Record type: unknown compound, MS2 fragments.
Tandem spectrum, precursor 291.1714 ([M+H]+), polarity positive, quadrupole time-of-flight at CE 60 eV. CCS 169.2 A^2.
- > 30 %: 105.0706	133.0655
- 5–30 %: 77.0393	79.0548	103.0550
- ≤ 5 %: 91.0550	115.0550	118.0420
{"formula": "C16H22N2O3", "smiles": "C1CCN(Cc2ccc3c(c2)CCO3)C1(COC)C(N)=O"}
